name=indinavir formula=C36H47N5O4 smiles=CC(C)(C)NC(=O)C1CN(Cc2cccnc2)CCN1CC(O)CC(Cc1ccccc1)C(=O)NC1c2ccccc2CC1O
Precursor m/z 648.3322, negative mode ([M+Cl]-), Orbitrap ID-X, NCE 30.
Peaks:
m/z (Th)	int	annotation
612.3555	0.39	C36H46N5O4-
584.3527	0.12
463.2701	1.00	C27H35N4O3-
275.1865	0.92	C15H23N4O-
